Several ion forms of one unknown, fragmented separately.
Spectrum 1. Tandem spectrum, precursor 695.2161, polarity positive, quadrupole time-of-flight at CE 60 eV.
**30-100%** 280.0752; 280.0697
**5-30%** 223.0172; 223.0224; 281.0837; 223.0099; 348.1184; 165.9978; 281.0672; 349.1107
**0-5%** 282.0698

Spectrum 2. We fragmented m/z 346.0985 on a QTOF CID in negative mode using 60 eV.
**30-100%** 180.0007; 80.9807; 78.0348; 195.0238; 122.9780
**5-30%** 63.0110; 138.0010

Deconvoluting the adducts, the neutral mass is 347.1044 from 695.2161 as [2M+H]+, 347.1058 from 346.0985 as [M-H]-.
Predicted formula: C15H17N5O3S
Assigned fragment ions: from the [M-H]- precursor, 195.0238 C8H7N2O2S-; 78.0348 C5H4N-
Top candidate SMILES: Cn1c(=O)c2cc(C(=O)NCCCn3ccnc3)sc2n(C)c1=O
